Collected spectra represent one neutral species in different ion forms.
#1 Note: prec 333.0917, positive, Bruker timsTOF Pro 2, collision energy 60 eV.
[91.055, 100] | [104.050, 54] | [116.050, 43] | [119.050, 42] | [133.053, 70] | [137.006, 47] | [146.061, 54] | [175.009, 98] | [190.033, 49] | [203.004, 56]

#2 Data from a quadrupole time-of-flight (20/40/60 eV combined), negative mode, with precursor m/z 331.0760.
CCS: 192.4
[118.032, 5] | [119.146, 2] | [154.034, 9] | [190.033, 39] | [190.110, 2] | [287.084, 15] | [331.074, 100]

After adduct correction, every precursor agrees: 332.0844 from 333.0917 as [M+H]+; 332.0833 from 331.0760 as [M-H]-.
- MolecularFormula: C16H16N2O4S
- Identify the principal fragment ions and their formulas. from the [M+H]+ precursor, 203.004 C10H5NO2S+; 190.033 C10H8NOS+; 175.009 C9H5NOS+; 91.055 C7H7+
- Structure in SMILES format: c1ccc(OC)c(-c2nc(C(=O)N3CCC(C(=O)O)C3)cs2)c1
